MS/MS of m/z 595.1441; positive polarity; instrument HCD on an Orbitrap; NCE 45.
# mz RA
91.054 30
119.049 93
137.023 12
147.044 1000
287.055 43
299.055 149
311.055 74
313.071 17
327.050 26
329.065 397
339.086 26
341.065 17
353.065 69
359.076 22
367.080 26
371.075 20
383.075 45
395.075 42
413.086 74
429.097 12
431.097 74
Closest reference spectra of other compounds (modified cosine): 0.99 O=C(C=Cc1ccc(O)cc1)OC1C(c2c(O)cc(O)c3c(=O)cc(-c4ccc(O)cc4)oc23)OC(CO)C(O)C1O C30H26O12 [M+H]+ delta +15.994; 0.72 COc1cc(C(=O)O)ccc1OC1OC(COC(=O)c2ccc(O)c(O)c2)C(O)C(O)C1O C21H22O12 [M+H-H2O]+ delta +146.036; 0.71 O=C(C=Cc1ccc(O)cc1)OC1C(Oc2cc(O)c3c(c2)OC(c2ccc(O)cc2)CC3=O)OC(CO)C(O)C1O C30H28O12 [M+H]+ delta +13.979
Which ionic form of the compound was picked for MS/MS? [M+H]+
What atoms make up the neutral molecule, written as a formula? C30H26O13
Fragment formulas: 413.086 C21H17O9+, 329.065 C17H13O7+, 299.055 C16H11O6+, 147.044 C9H7O2+, 119.049 C8H7O+
Compound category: Phenylpropanoids and polyketides / Flavonoids
Which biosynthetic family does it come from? Shikimates and Phenylpropanoids > Flavonoids
Which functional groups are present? ester; phenol; alcohol; benzene ring
Report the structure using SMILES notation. c1(O)cc(-c2cc(=O)c3c(O)cc(O)c(C4OC(CO)C(O)C(O)C4OC(=O)C=Cc4ccc(O)cc4)c3o2)ccc1O
Common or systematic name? Orientin-2''-O-p-trans-coumarate
